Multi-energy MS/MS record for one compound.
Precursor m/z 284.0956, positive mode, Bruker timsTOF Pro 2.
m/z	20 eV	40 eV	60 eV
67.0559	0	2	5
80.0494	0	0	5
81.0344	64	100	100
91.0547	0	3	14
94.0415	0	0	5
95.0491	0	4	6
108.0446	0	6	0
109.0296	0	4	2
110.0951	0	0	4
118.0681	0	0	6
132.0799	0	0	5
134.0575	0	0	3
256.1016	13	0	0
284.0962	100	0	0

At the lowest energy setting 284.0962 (C13H18NO4S+) is the base peak; at the highest, 81.0344 (C5H5O+) is.
{"adduct": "[M+H-CH3OH]+", "fragments": "256.1016 C12H18NO3S+, 81.0344 C5H5O+", "formula": "C14H21NO5S", "name": "4-[5-(methoxymethyl)furan-2-carbonyl]-7,7-dimethyl-1lambda6,4-thiazepane-1,1-dione", "smiles": "COCc1ccc(C(=O)N2CCC(C)(C)S(=O)(=O)CC2)o1"}
